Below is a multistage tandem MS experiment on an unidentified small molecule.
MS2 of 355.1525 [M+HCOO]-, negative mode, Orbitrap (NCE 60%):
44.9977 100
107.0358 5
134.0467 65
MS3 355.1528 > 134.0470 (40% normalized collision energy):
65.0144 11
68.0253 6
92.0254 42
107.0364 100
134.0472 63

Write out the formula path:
C17H19N6O3- -(C12H15NO3)-> C5H4N5-
Suggest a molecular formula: C16H18N6O. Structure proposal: n1cnc2c(ncn2CCC(=O)NC(C)c2ccccc2)c1N.
